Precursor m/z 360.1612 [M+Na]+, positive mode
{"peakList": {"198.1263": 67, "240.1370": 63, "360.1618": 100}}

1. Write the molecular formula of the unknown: C18H27NO3S
2. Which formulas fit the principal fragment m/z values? 240.1370 C14H19NNaO+; 198.1263 C12H17NNa+
3. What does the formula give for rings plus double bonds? 6
4. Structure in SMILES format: CCCC1c2ccccc2CCN1C(=O)CS(=O)(=O)C(C)(C)C
5. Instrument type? Bruker timsTOF Pro 2
6. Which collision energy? 20/40/60 eV combined
7. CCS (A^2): 191.7
